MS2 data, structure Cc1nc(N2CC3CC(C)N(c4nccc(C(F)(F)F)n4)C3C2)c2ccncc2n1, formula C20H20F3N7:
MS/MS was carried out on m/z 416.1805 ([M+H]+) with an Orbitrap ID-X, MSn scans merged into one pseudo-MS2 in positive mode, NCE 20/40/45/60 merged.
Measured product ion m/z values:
Peak m/z, height [%], annotation
91.0541, 10, C7H7+
93.0698, 16, C7H9+
164.0429, 14, C5H5F3N3+
187.0978, 9, C10H11N4+
190.0585, 11, C7H7F3N3+
228.0743, 12, C10H9F3N3+
256.1055, 74, C12H13F3N3+
416.1802, 100, C20H21F3N7+
